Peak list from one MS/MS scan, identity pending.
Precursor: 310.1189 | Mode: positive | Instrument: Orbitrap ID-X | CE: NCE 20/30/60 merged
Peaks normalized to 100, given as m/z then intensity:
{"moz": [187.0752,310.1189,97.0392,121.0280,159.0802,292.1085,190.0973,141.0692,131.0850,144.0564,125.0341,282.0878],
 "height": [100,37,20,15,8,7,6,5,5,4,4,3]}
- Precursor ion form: [M+H]+
- MolecularFormula: C17H15N3O3
- Inferred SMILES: O=C1CC2(CCN(C(=O)c3cnccn3)C2)Oc2ccccc21
